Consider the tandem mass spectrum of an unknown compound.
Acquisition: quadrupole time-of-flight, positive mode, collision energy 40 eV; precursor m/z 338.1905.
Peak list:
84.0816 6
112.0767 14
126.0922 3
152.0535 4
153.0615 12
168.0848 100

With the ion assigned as [M+H]+, the free molecule has mass 338.1905 - 1.0073 = 337.1832.
Accurate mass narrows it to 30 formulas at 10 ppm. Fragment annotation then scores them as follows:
C17H27N3O2S +2.4 ppm, 100%
C10H24FN9OS +7.0 ppm, 100%
C14H23N7O3 -8.9 ppm, 100%
Fragment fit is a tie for C17H27N3O2S and C14H23N7O3. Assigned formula C17H27N3O2S (+2.4 ppm, RDBE 6).
Which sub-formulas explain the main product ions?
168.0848 C9H14NS+, loss of C8H14N2O2
153.0615 C8H11NS+, loss of C9H17N2O2
152.0535 C8H10NS+, loss of C9H18N2O2
112.0767 C6H10NO+, loss of C11H18N2OS
84.0816 C5H10N+, loss of C12H18N2O2S; tetrahydropyridinium (piperidine type)
Here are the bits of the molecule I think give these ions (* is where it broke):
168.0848 *C(C)c1nc(C(C)(C)C)cs1
84.0816 *C1CCN(*)CC1
Best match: 1-acetyl-N-[1-(4-tert-butyl-1,3-thiazol-2-yl)ethyl]piperidine-4-carboxamide (C17H27N3O2S), SMILES C1(C(=O)NC(C)c2nc(C(C)(C)C)cs2)CCN(C(C)=O)CC1
